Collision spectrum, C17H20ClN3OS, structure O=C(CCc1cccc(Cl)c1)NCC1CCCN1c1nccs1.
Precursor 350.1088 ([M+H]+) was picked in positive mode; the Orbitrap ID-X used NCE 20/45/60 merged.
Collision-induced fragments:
67.054   4 <C5H7+>; 103.054   3 <C8H7+>; 113.017   44 <C4H5N2S+>; 139.031   25 <C8H8Cl+>; 167.064   69 <C8H11N2S+>; 184.090   15 <C8H14N3S+>; 350.108   100 <C17H21ClN3OS+>
